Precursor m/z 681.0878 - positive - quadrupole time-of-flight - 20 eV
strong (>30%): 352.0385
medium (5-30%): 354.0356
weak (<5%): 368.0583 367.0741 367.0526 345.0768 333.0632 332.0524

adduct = [2M+Na]+
formula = C14H16ClNO4S
